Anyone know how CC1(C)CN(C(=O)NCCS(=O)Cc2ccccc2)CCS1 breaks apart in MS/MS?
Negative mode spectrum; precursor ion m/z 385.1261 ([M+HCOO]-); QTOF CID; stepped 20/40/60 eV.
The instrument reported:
abundant [30-100%]: 339.120 130.070 | less abundant [5-30%]: 279.118 251.085 248.065 | low abundance [0-5%]: 248.071 111.056
CCS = 191.1
